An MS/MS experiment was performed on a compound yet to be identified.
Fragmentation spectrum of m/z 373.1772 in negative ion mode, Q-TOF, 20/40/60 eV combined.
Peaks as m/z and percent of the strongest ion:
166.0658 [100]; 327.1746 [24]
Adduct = [M+HCOO]-
Precursor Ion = C20H25N2O5-
Fragments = 327.1746 C19H23N2O3-; 166.0658 C12H8N-
Neutral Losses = CH2O2 (formic acid from the adduct) to 327.1746
Formula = C19H24N2O3
Rdbe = 9
Name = 3-{[3-(9H-carbazol-9-yl)-2-hydroxypropyl]amino}-2-methylpropane-1,2-diol
Smiles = C(NCC(C)(O)CO)C(O)Cn1c2ccccc2c2ccccc21
